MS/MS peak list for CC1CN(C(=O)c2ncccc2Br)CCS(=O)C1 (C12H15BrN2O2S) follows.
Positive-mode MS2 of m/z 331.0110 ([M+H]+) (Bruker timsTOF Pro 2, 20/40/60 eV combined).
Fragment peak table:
m/e        INTENSITY
=====================
76.0185    6
129.0611   5
130.0688   4
155.9446   100
157.9464   12
182.9554   3
183.9398   36
233.0757   6
234.0801   4
313.0006   48
331.0110   34
CCS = 158.1
